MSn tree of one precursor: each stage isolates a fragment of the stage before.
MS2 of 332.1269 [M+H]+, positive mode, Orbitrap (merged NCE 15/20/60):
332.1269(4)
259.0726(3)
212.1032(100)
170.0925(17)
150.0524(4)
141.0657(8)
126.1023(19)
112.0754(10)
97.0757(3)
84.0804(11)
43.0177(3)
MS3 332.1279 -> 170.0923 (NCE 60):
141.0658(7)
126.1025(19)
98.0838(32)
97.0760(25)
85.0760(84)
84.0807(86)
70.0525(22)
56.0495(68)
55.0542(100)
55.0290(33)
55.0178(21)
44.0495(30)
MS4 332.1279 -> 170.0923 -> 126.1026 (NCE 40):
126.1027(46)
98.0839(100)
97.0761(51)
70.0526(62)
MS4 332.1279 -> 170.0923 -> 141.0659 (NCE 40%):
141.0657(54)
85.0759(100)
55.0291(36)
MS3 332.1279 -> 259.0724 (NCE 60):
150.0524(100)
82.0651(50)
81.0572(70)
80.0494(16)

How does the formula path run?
C13H22N3O5S+ -(C6H10O3S)-> C7H12N3O2+ -(CO2)-> C6H12N3+
C13H22N3O5S+ -(C6H10O3S)-> C7H12N3O2+ -(CH3N)-> C6H9N2O2+
Formula: C13H21N3O5S
Smiles: CC(C)(C)S(=O)(=O)CC(=O)N1CCCC(c2n[nH]c(=O)o2)C1
